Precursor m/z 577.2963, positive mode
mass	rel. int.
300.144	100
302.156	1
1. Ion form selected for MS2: [2M+Na]+
2. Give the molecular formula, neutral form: C13H19N5O2
3. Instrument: Bruker timsTOF Pro 2
4. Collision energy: 20 eV
5. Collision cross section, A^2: 234.8
